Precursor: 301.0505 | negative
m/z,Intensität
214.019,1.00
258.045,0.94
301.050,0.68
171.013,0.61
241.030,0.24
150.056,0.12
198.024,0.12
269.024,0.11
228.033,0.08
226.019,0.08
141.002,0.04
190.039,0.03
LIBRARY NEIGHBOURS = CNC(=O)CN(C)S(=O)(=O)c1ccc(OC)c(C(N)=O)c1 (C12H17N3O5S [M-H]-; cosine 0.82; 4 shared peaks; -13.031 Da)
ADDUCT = [M-H]-
NEUTRAL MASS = 302.0573
FORMULA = C11H14N2O6S
NEUTRAL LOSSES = CHNO (isocyanic acid) to 258.045
RDBE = 6
GROUPS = ester, amide, methoxy, sulfonamide, benzene ring
SMILES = COC(=O)CNS(=O)(=O)c1ccc(OC)c(C(N)=O)c1
INSTRUMENT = Bruker timsTOF Pro 2
COLLISION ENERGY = 20 eV
CCS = 164.6
